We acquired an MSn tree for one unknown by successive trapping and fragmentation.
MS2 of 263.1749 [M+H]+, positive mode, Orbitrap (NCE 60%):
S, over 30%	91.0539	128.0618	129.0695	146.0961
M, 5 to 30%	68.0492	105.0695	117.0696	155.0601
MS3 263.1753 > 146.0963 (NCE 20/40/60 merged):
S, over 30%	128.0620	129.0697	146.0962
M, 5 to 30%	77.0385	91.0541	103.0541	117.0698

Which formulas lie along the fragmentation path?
C15H23N2O2+ -(C5H11NO2)-> C10H12N+
{"formula": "C15H22N2O2", "smiles": "CC(C)(C)OC(=O)N1CC(N)C(c2ccccc2)C1"}
